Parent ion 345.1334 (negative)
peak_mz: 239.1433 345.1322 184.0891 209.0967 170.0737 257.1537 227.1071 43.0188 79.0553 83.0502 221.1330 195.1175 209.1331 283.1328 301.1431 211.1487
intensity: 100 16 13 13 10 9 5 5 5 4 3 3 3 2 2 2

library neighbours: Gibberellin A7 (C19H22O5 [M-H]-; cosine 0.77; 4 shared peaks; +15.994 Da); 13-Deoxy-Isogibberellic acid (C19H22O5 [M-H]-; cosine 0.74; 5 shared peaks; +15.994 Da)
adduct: [M-H]-
formula: C19H22O6
fragments: 239.1433 C17H19O-; 209.0967 C15H13O-; 184.0891 C13H12O-
np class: Terpenoids; Diterpenoids
smiles: C=C1CC23CC1C(O)CC2C12C=CC(O)C(C)(C(=O)O1)C2C3C(=O)O
name: Gibberellin A30
reported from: Prunus persica, Prunus cerasus and 1 more
instrument: Orbitrap ID-X, MSn scans merged into one pseudo-MS2
collision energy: merged NCE 20/30/40/60
